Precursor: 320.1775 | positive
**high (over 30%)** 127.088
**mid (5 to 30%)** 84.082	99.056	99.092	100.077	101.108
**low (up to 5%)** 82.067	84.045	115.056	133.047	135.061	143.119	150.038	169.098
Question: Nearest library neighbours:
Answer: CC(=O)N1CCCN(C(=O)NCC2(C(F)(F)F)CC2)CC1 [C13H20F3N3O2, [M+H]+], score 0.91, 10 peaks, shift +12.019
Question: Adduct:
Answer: [M+H]+
Question: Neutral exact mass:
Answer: 319.1696
Question: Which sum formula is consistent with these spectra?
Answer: C17H22FN3O2
Question: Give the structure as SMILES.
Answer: CC(=O)N1CCCN(C(=O)NC2CC2c2cccc(F)c2)CC1
Question: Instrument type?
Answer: Bruker timsTOF Pro 2
Question: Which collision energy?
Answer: 40 eV
Question: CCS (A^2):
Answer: 174.3
